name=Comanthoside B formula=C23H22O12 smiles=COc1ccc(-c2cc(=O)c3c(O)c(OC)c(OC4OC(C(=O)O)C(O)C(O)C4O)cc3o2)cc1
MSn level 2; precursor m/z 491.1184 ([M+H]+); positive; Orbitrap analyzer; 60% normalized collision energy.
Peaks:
s [>30%]: 300.063 [C16H12O6+] | m [5-30%]: 168.005, 315.087 [C17H15O6+] | w [<5%]: 186.016
